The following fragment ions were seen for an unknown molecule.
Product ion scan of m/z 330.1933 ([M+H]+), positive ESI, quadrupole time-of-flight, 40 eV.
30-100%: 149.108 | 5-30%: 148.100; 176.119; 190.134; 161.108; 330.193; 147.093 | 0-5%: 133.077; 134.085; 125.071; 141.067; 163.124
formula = C17H23N5O2
smiles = Cn1c(C2CC2)nc2c1CCN(Cc1cc(=O)n(C)c(=O)n1C)C2
